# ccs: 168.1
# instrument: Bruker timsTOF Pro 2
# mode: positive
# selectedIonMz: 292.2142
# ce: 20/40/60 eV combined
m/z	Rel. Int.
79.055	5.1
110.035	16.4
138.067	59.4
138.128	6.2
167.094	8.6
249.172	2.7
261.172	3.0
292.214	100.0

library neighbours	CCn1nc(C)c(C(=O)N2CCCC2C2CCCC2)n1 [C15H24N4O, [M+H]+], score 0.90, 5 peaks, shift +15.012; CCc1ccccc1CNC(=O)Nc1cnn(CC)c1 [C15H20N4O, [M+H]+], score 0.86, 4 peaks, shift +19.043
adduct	[M+H]+
candidate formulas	C13H30N3O2P (-2.2 ppm), C14H30ClN3O (-2.8 ppm), C15H25N5O (+3.5 ppm), C14H29NO5 (+8.1 ppm), C12H29N5OS (-8.1 ppm); 7 CHNOPSFCl formulas within 10 ppm
formula	C15H25N5O
fragments	167.094 C7H11N4O+; 138.128 C9H16N+; 138.067 C6H8N3O+; 110.035 C4H4N3O+; 79.055 C6H7+
smiles	CCn1nc(C)c(C(=O)N2CCC3(CCCN3C)CC2)n1
name	8-(2-ethyl-5-methyl-2H-1,2,3-triazole-4-carbonyl)-1-methyl-1,8-diazaspiro[4.5]decane
